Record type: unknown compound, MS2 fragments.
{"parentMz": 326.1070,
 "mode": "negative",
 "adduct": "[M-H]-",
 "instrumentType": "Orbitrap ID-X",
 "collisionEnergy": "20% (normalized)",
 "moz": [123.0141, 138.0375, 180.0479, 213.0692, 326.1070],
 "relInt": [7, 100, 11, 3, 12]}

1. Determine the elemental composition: C16H17N5OS
2. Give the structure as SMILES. c1nc2cnccn2c1NCCC(=O)Nc1ccc(SC)cc1
3. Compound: 3-({IMIDAZO[1,2-A]PYRAZIN-3-YL}AMINO)-N-[4-(METHYLSULFANYL)PHENYL]PROPANAMIDE
